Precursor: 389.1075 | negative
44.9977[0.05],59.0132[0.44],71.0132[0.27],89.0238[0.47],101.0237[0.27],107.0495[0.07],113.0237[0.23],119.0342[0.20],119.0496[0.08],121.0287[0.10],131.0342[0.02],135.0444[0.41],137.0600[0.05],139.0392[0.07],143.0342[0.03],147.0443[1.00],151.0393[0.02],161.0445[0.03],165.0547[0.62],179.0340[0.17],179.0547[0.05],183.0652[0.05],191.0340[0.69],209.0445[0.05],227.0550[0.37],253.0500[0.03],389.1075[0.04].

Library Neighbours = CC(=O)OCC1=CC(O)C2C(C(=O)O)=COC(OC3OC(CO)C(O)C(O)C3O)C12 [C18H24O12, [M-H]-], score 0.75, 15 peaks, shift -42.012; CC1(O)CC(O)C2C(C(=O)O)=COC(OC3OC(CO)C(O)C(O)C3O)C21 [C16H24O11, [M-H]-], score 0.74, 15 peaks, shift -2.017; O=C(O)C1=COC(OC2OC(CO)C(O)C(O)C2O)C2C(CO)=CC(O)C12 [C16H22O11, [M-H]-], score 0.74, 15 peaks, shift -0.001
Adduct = [M-H]-
Formula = C16H22O11
Class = Prenol lipids
Groups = carboxylic acid; alcohol; glycoside
Name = Monotropein
Smiles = O=C(O)C1=COC(OC2OC(CO)C(O)C(O)C2O)C2C1C=CC2(O)CO
Reported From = Pyrola elliptica, Galium mollugo, Pyrola japonica, Gynochthodes officinalis and others
Instrument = Orbitrap ID-X
Collision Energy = 30% (normalized)
